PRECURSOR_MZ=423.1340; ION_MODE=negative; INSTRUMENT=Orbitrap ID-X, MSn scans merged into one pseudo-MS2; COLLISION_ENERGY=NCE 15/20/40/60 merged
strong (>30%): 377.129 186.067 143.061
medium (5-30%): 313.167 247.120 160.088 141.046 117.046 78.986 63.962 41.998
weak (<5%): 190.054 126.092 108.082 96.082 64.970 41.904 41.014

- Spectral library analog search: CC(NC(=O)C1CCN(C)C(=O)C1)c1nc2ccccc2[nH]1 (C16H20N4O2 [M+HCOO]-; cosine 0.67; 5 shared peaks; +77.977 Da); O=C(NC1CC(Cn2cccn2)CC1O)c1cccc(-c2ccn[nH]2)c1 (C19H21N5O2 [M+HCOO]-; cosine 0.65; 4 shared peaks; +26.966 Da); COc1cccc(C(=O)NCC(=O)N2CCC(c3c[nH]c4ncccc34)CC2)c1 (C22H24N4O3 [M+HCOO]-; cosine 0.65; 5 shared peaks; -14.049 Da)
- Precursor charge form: [M+HCOO]-
- Which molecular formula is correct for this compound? C17H22N4O4S
- Formula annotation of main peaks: 377.129 C17H21N4O4S-; 186.067 C10H8N3O-; 143.061 C9H7N2-
- Which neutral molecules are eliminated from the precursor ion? CH2O2 (formic acid from the adduct) to 377.129
- Annotated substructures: sulfone, urea, benzene ring, morpholine, imidazole
- What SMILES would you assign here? O=S1(=O)CCC2(CN(C(=O)NC(C)c3nc4ccccc4[nH]3)CCO2)C1
